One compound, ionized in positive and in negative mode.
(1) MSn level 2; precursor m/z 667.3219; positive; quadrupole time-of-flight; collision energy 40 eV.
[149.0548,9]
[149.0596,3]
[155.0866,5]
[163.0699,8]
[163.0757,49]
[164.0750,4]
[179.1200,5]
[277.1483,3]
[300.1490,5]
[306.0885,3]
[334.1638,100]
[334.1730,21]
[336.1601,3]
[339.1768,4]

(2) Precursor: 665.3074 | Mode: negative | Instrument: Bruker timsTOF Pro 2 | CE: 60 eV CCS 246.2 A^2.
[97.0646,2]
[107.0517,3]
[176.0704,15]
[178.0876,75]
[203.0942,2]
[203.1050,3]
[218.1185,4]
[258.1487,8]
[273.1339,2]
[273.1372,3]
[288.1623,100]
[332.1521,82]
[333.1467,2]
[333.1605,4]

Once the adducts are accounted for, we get 333.1573 from 667.3219 as [2M+H]+, 333.1573 from 665.3074 as [2M-H]-.
Formula	C18H23NO5
Fragments	from the [2M-H]- precursor, 332.1521 C18H22NO5-, 288.1623 C17H22NO3-, 258.1487 C16H20NO2-, 178.0876 C10H12NO2-, 176.0704 C10H10NO2-
Smiles	COc1c(C)cc(C(=O)N2CC3COCCC3(C(=O)O)C2)cc1C
